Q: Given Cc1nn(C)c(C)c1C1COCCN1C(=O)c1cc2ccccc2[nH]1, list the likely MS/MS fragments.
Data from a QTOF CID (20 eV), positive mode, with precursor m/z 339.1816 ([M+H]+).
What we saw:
# strong, > 30 %
339.1827 [C19H23N4O2+], 229.0977 [C13H13N2O2+], 144.0451 [C9H6NO+]
# medium, 5–30 %
196.1451 [C10H18N3O+], 187.0872 [C11H11N2O+]
# weak, ≤ 5 %
153.1029 [C8H13N2O+], 111.0923 [C6H11N2+]
Ion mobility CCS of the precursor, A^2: 186.8
